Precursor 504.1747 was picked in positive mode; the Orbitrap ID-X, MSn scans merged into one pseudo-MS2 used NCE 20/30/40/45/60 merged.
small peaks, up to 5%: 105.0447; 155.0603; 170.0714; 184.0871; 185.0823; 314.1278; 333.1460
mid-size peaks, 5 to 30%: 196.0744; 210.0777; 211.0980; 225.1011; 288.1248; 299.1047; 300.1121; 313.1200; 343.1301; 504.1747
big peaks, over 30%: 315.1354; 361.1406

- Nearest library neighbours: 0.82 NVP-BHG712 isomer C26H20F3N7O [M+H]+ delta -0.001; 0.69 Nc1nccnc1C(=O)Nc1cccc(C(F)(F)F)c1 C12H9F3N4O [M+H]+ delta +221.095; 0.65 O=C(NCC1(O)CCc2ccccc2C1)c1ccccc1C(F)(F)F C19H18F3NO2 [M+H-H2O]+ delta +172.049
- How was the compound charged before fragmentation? [M+H]+
- So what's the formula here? C26H20F3N7O
- For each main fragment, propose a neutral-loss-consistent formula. 343.1301 C19H15N6O+, 315.1354 C18H15N6+, 225.1011 C14H13N2O+, 210.0777 C11H8N5+
- Groups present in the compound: amide; aniline nitrogen; benzene ring; pyridine; pyrazole; pyrimidine; trifluoromethyl
- Record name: NVP-BHG712
- Give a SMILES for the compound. Cc1ccc(C(=O)Nc2cccc(C(F)(F)F)c2)cc1Nc1nc(-c2cccnc2)nc2c1cnn2C
